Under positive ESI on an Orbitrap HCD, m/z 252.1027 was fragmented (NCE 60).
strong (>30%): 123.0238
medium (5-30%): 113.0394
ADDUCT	[M+H]+
FORMULA	C13H14FNO3
FRAGMENTS	123.0238 C7H4FO+
GROUPS	carboxylic acid, amide, benzene ring, piperidine, aryl fluoride
SMILES	O=C(O)C1CCCN(C(=O)c2ccccc2F)C1
